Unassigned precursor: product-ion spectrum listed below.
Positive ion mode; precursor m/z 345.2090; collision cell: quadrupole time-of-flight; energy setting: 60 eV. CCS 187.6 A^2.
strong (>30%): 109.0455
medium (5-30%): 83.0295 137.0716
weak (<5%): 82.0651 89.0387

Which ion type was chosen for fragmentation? [M+H]+. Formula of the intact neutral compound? C19H25FN4O. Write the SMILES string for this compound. CC(C)c1cc(C(=O)NC2CCN(Cc3ccc(F)cc3)CC2)n[nH]1.
